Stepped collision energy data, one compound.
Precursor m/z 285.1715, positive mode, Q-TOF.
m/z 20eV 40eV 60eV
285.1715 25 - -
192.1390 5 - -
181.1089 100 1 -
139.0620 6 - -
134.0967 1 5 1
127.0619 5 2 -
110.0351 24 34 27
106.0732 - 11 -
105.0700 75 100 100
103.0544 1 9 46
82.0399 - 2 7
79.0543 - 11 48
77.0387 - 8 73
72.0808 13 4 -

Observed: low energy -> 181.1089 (C8H13N4O+) base peak; high energy -> 105.0700 (C8H9+) base peak.
The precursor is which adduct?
[M+H]+
What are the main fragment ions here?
181.1089 C8H13N4O+; 110.0351 C4H4N3O+; 105.0700 C8H9+; 103.0544 C8H7+; 79.0543 C6H7+; 77.0387 C6H5+; 72.0808 C4H10N+
Formula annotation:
C16H20N4O
Which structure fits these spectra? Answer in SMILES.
CC(c1ccccc1)N(CC1CC1)C(=O)Nc1cn[nH]c1
Record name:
1-(cyclopropylmethyl)-1-(1-phenylethyl)-3-(1H-pyrazol-4-yl)urea
